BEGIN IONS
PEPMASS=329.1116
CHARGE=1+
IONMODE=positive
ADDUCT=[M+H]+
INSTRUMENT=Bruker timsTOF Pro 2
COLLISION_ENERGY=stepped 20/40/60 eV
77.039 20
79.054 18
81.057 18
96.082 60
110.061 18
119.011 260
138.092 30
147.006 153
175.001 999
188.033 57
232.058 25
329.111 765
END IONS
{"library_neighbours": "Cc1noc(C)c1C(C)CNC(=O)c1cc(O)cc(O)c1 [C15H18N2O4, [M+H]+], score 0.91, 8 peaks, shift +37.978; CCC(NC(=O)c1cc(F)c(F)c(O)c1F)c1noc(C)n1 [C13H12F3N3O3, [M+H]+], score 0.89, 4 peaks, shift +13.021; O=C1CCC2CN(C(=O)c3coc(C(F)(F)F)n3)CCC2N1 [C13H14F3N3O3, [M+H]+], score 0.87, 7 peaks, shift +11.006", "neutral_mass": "328.1035", "formula": "C15H15F3N2O3", "fragments": "188.033 C8H5F3NO+; 175.001 C7H2F3O2+; 147.006 C6H2F3O+; 119.011 C5H2F3+; 96.082 C6H10N+", "rdbe": "8", "smiles": "Cc1noc(C)c1CCCNC(=O)c1cc(F)c(F)c(O)c1F"}
